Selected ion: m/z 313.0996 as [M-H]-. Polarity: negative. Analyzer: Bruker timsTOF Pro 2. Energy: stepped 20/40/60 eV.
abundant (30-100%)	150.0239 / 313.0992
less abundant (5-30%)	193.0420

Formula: C17H15FN2O3
Precursor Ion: C17H14FN2O3-
Smiles: C(c1nc(-c2ccc(O)cc2F)no1)C(O)Cc1ccccc1
